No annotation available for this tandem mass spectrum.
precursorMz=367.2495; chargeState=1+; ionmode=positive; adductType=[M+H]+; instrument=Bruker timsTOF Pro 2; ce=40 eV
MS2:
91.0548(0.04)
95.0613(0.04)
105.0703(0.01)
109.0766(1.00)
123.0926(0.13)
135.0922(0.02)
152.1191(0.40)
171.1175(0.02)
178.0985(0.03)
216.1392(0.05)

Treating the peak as [M+H]+ leaves a neutral of 367.2495 - 1.0073 = 366.2422 Da.
Exam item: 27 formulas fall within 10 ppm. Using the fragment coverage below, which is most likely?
C22H30N4O +0.7 ppm, 100%
C19H31FN4O2 -2.4 ppm, 100%
C20H35N2O2P -3.8 ppm, 100%
C15H27FN10 +4.9 ppm, 100%
Fragment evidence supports C22H30N4O and C15H27FN10 equally; accepted formula C22H30N4O at +0.7 ppm with RDBE 10.
How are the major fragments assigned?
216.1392 C14H18NO+, loss of C8H13N3
178.0985 C9H12N3O+, loss of C13H19N
152.1191 C8H14N3+, loss of C14H17NO
123.0926 C7H11N2+, loss of C15H20N2O
109.0766 C6H9N2+, loss of C16H22N2O
95.0613 C5H7N2+, loss of C17H24N2O
91.0548 C7H7+, loss of C15H24N4O; benzyl/tropylium
Fragment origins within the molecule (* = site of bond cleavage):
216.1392 *C(=O)NCC1CCCCC1c1ccccc1
178.0985 *C(=O)N1CCCc2c(cnn2C)C1
152.1191 *N1CCCc2c(cnn2C)C1
91.0548 *C(*)c1ccccc1
Pretty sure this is 1-methyl-N-[(2-phenylcyclohexyl)methyl]-1H,4H,5H,6H,7H,8H-pyrazolo[4,3-c]azepine-5-carboxamide, C22H30N4O, SMILES Cn1ncc2c1CCCN(C(=O)NCC1CCCCC1c1ccccc1)C2.
